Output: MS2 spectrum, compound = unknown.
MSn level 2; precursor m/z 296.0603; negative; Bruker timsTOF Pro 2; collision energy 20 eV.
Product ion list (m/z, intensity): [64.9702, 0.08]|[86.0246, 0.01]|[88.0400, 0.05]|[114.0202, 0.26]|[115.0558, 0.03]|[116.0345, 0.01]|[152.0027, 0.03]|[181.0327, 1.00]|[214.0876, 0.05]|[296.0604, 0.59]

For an [M-H]- ion, the uncharged species has mass 296.0603 + 1.0073 = 297.0676 Da.
My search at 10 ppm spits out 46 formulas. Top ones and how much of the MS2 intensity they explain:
C13H15NO5S +1.6 ppm, 100%
C10H16FNO6S -2.2 ppm, 98%
C11H12FN5O2S -6.7 ppm, 100%
Rather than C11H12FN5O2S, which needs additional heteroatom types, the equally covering C13H15NO5S is selected (+1.6 ppm, RDBE 7).
Here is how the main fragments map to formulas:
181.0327 C9H9O2S-, loss of C4H5NO3
152.0027 C3H6NO4S-, loss of C10H8O
114.0202 C4H4NO3-, loss of C9H10O2S
88.0400 C3H6NO2-, loss of C10H8O3S
64.9702 HO2S-, loss of C13H13NO3
Give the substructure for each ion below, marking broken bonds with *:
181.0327 *S(=O)(=O)C1Cc2ccccc2C1
114.0202 *N1CC(O)(C(=O)O)C1
Note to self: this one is O=C(O)C1(O)CN(S(=O)(=O)C2Cc3ccccc3C2)C1, C13H15NO5S.
